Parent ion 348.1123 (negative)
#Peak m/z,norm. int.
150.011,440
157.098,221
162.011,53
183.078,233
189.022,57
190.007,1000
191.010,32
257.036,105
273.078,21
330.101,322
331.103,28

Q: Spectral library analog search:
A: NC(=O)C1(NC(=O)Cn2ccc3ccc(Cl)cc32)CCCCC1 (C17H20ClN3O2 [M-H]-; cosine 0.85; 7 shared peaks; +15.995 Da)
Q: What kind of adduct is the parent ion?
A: [M-H]-
Q: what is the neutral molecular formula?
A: C17H20ClN3O3
Q: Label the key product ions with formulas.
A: 330.101 C17H17ClN3O2-, 190.007 C10H5ClNO-, 150.011 C8H5ClN-
Q: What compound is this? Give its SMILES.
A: C1CCN(C(=O)Cn2ccc3ccc(Cl)cc32)C1(COC)C(N)=O
Q: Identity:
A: 1-[2-(6-chloro-1H-indol-1-yl)acetyl]-2-(methoxymethyl)pyrrolidine-2-carboxamide
Q: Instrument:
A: Bruker timsTOF Pro 2
Q: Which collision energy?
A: 40 eV
Q: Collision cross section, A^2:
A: 180.7
